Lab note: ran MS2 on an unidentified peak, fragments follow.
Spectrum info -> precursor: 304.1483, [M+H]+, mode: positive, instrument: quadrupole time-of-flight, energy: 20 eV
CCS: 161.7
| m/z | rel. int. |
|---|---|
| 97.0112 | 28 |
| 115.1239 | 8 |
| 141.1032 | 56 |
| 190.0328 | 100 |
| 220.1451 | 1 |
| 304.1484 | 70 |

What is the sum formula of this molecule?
C16H21N3OS
What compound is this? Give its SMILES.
CNCC1CCN(C(=O)c2cccn2Cc2cccs2)C1
